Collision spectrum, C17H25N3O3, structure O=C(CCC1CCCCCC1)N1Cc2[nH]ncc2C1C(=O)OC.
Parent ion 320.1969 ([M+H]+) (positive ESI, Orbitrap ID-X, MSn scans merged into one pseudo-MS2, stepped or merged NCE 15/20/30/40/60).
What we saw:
S >30%	81.0446	108.0555	168.0767
M 5-30%	54.0338	67.0541	79.0541	93.0697	107.0854	135.1168	260.1758	320.1968
W <5%	55.0541	69.0697	81.0697	91.0541	136.0505
